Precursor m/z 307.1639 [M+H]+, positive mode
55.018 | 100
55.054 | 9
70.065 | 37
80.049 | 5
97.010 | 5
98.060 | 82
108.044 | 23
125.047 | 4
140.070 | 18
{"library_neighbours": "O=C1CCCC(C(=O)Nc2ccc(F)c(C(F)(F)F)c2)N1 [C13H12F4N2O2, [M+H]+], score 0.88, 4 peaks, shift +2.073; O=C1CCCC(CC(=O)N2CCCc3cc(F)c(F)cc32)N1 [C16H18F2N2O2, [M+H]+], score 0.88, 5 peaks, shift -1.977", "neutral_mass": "306.1580", "candidate_formulas": "C11H22F4N2O3 (-0.1 ppm), C10H23N6O3P (-1.0 ppm), C15H25F2O2P (+2.0 ppm), C16H22N2O4 (-4.4 ppm); 12 CHNOPSFCl formulas within 5 ppm", "formula": "C16H22N2O4", "fragments": "140.070 C7H10NO2+; 108.044 C6H6NO+; 98.060 C5H8NO+; 70.065 C4H8N+; 55.018 C3H3O+", "smiles": "COc1cc(NC(=O)C2CCCC(=O)N2)ccc1OC(C)C", "instrument": "Orbitrap ID-X", "collision_energy": "NCE 60"}
